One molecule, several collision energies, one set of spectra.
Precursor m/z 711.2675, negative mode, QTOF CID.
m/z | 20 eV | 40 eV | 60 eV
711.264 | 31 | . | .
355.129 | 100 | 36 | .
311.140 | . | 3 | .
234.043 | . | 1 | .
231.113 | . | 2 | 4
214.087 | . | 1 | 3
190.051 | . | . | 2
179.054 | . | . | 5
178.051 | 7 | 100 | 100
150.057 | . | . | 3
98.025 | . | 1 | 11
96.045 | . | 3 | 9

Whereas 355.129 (C19H19N2O5-) is the most intense fragment under gentle conditions, 178.051 (C9H8NO3-) prevails under harsh ones.
Adduct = [2M-H]-
Fragments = 355.129 C19H19N2O5-, 178.051 C9H8NO3-, 98.025 C4H4NO2-
Formula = C19H20N2O5
Smiles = CCc1ccccc1N1CC(C(=O)NCc2ccc(C(=O)O)o2)CC1=O
Name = 5-({[1-(2-ethylphenyl)-5-oxopyrrolidin-3-yl]formamido}methyl)furan-2-carboxylic acid
